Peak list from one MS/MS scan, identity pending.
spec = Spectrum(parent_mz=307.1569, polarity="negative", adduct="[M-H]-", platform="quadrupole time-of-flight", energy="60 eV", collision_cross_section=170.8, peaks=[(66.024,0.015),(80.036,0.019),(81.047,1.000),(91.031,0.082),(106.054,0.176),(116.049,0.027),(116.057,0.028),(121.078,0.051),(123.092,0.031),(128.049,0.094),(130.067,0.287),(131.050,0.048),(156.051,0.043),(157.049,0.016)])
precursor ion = C18H19N4O-
fragments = 130.067 C9H8N-; 128.049 C9H6N-; 106.054 C6H6N2-; 91.031 C5H3N2-; 81.047 C4H5N2-
formula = C18H20N4O
rdbe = 11
name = 2-(1H-indol-3-yl)-1-[2-(1-methyl-1H-pyrazol-4-yl)pyrrolidin-1-yl]ethan-1-one
smiles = Cn1cc(C2CCCN2C(=O)Cc2c[nH]c3ccccc23)cn1
